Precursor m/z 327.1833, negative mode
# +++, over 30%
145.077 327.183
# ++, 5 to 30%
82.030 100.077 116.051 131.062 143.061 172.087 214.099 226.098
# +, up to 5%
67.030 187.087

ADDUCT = [M-H]-
CANDIDATE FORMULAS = C11H24N10S (-0.1 ppm), C18H24N4O2 (+2.0 ppm), C13H25ClN8 (+4.6 ppm); 29 CHNOPSFCl formulas within 10 ppm
FORMULA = C18H24N4O2
PRECURSOR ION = C18H23N4O2-
FRAGMENTS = 226.098 C13H12N3O-, 145.077 C9H9N2-, 116.051 C8H6N-
SMILES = CC(C)(C)C(=O)NCCC(=O)NCc1ccccc1-n1cccn1
NAME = 2,2-dimethyl-N-[2-({[2-(1H-pyrazol-1-yl)phenyl]methyl}carbamoyl)ethyl]propanamide
INSTRUMENT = Bruker timsTOF Pro 2
COLLISION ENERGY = stepped 20/40/60 eV
CCS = 183.7
